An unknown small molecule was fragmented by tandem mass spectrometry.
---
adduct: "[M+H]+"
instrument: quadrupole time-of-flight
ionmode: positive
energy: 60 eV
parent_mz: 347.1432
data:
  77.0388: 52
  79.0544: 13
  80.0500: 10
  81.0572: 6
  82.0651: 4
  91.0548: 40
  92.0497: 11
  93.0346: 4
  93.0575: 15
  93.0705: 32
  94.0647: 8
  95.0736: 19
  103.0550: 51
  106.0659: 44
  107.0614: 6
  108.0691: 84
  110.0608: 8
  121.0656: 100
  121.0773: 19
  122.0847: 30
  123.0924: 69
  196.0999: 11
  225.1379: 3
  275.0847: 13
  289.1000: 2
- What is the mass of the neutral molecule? 346.1351
- Give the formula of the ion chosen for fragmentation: C18H23N2O3S+
- Annotated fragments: 123.0924 C7H11N2+; 103.0550 C8H7+; 77.0388 C6H5+
- Peak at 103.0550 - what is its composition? C8H7+
- From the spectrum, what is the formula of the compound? C18H22N2O3S
- Identify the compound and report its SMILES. CC(=O)N(C)c1cccc(NC(C)c2ccc(S(C)(=O)=O)cc2)c1
